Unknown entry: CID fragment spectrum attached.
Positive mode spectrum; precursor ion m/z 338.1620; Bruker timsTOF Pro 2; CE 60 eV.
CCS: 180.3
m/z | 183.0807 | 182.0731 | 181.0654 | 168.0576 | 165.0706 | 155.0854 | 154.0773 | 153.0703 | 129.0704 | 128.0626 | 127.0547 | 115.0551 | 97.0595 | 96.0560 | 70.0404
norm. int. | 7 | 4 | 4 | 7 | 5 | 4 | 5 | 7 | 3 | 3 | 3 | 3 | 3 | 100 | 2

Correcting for [M+H]+, the parent compound comes out at 338.1620 - 1.0073 = 337.1547 Da.
There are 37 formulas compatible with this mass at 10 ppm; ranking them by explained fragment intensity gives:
C9H21FN9O2P +2.2 ppm, 95%
C18H19N5O2 +2.5 ppm, 95%
C13H20ClN9 +5.1 ppm, 92%
C15H23N5O2S -7.5 ppm, 92%
C10H23N7O4S +4.4 ppm, 90%
Candidate C18H19N5O2 preferred (+2.5 ppm, RDBE 12); candidates such as C9H21FN9O2P achieve the same coverage only with more heteroatom kinds.
Explained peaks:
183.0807 C13H11O+, loss of C5H9N5O
181.0654 C13H9O+, loss of C5H11N5O
165.0706 C13H9+, loss of C5H11N5O2
155.0854 C12H11+, loss of C6H9N5O2
154.0773 C12H10+, loss of C6H10N5O2
153.0703 C12H9+, loss of C6H11N5O2
96.0560 C4H6N3+, loss of C14H14N2O2
Interpreted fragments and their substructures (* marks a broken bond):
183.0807 *Cc1cccc(Oc2ccccc2)c1
181.0654 *Cc1cccc(Oc2ccccc2)c1
96.0560 *C(C)c1nc[nH]n1
The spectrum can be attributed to 1-[(3-phenoxyphenyl)methyl]-3-[1-(1H-1,2,4-triazol-3-yl)ethyl]urea, C18H19N5O2, CC(NC(=O)NCc1cccc(Oc2ccccc2)c1)c1nc[nH]n1.
